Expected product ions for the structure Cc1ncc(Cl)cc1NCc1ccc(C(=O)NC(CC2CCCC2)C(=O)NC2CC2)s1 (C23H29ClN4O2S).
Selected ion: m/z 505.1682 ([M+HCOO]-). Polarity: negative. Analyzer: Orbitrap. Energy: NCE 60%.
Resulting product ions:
m/z 41.998 intensité 26
m/z 56.980 intensité 2
m/z 82.995 intensité 9
m/z 108.081 intensité 11
m/z 110.097 intensité 2
m/z 138.043 intensité 70
m/z 138.092 intensité 3
m/z 141.022 intensité 100
m/z 193.134 intensité 2
m/z 221.129 intensité 51
m/z 222.095 intensité 4
m/z 237.025 intensité 3
